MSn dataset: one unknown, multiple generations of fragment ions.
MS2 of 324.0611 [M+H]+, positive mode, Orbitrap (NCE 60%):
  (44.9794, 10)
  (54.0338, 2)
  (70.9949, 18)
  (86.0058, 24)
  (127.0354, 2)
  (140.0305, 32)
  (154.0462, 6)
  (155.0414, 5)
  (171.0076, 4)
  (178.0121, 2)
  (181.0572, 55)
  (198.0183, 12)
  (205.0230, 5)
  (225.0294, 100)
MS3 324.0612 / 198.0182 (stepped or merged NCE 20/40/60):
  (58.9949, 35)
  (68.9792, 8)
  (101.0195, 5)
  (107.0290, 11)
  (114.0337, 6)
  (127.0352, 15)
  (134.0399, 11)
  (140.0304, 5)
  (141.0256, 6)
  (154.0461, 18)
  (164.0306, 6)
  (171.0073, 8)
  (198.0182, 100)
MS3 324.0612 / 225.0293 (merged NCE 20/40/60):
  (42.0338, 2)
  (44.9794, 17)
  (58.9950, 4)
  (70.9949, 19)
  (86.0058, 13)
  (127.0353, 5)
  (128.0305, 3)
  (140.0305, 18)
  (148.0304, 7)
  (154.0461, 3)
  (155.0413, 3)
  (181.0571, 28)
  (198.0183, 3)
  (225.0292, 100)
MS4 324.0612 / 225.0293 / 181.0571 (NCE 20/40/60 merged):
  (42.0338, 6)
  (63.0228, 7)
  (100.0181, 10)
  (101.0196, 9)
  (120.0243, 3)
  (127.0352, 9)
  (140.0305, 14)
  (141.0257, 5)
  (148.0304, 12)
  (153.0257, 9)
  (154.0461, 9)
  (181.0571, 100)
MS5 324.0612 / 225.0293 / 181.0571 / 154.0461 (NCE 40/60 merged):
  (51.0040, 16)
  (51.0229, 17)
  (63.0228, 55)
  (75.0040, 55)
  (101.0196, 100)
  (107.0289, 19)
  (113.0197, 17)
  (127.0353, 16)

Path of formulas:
C14H12F2N3O2S+, minus C4H5NO2 gives C10H7F2N2S+, minus CS gives C9H7F2N2+, minus CHN gives C8H6F2N+
Write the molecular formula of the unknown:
C14H11F2N3O2S
Suggested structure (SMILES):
O=C1CCC(=O)N1Cc1csc(Nc2c(F)cccc2F)n1
